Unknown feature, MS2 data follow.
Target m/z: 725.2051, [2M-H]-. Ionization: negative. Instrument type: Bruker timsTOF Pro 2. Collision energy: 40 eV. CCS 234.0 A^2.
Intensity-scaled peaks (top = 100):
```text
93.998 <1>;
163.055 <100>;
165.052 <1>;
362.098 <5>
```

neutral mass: 363.1064
precursor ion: C28H37F4N6O8S2-
formula: C14H19F2N3O4S
rdbe: 6
smiles: CNS(=O)(=O)C1CCN(C(=O)NCc2ccc(OC(F)F)cc2)C1
